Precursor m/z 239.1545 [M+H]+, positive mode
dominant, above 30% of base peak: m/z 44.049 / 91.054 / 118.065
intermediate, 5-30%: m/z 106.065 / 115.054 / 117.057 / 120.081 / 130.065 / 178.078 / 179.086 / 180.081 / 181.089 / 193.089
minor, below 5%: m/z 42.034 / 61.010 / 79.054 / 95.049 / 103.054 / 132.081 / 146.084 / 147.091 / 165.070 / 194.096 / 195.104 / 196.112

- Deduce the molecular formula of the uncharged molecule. C16H18N2
- Exercise: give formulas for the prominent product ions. 118.065 C8H8N+, 91.054 C7H7+, 44.049 C2H6N+
- Identify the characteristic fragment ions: 91.054 = benzyl/tropylium
- Identify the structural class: Organoheterocyclic compounds > Tetrahydroisoquinolines > 4-phenyltetrahydroisoquinolines
- Functional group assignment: tertiary amine, aniline nitrogen, benzene ring
- Please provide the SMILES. CN1Cc2c(N)cccc2C(c2ccccc2)C1
- Compound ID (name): Nomifensine
- Instrument: Orbitrap ID-X
- CE: NCE 60%
